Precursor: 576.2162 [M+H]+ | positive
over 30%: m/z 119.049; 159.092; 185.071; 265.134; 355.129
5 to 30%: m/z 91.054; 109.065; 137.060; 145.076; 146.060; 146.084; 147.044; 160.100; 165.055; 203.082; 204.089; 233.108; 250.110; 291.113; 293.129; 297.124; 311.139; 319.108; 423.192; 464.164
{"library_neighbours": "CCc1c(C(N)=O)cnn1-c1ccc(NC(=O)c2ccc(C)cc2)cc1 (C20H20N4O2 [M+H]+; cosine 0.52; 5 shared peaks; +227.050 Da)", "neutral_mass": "575.2090", "formula": "C31H33N3O6S", "rdbe": "17", "class": "Benzene and substituted derivatives / Benzenesulfonamides", "smiles": "COc1cc(C(=O)NS(=O)(=O)c2ccccc2C)ccc1Cc1cn(C)c2ccc(NC(=O)OC3CCCC3)cc12", "name": "zafirlukast", "instrument": "Orbitrap ID-X, MSn scans merged into one pseudo-MS2", "collision_energy": "merged NCE 15/20/40/60"}
